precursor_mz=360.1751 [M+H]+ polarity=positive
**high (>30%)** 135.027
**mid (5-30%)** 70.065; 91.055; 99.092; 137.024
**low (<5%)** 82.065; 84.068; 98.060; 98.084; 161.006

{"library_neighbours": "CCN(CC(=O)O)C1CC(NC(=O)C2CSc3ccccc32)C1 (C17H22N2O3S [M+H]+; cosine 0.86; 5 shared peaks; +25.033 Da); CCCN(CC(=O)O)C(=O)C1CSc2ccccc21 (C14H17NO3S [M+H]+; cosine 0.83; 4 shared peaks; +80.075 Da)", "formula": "C19H25N3O2S", "precursor_ion": "C19H26N3O2S+", "fragments": "135.027 C8H7S+, 99.092 C5H11N2+, 91.055 C7H7+", "smiles": "C1CCCN1C(=O)CN1CCN(C(=O)C2Cc3ccccc3S2)CC1", "instrument": "Bruker timsTOF Pro 2", "collision_energy": "60 eV", "ccs": "194.6"}
